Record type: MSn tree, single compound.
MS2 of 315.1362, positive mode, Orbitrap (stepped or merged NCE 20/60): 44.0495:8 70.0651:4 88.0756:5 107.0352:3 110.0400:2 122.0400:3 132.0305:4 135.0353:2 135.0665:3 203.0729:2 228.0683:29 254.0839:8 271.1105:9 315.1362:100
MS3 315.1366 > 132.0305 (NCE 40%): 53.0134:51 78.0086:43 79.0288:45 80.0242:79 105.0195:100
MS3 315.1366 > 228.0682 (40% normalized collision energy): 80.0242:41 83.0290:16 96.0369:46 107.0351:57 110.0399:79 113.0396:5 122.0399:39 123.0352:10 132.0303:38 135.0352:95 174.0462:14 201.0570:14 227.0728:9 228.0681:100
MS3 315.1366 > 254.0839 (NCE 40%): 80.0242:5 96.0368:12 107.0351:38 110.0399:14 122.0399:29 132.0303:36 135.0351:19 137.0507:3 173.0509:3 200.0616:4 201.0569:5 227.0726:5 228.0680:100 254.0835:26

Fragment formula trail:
C15H16FN6O+ -(C10H14FNO)-> C5H2N5+
C15H16FN6O+ -(C4H9NO)-> C11H7FN5+
C15H16FN6O+ -(C2H7NO)-> C13H9FN5+
- By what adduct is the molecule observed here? [M+H]+
- Which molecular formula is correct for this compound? C15H15FN6O
- Predicted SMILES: Fc1ccc(Nc2nc(N3CCOCC3)c3[nH]cnc3n2)cc1
